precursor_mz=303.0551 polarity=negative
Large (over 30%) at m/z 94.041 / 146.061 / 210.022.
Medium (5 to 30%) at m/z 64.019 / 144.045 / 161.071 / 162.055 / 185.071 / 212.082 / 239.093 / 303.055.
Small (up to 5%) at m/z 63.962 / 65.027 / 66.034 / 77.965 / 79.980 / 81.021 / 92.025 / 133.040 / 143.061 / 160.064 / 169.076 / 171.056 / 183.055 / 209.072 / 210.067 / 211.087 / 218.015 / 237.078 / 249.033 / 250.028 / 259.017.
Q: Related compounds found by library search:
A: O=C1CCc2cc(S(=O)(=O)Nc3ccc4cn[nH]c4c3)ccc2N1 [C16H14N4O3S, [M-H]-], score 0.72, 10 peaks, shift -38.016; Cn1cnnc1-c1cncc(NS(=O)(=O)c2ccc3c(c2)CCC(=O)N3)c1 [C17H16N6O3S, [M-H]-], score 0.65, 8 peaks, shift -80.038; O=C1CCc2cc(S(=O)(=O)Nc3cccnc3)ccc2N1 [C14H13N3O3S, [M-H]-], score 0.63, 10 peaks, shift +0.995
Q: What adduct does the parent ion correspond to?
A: [M-H]-
Q: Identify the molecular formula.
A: C13H12N4O3S
Q: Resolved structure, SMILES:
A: O=C1CCc2cc(S(=O)(=O)Nc3cccnn3)ccc2N1
Q: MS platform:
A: Orbitrap ID-X
Q: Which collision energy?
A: 45% (normalized)
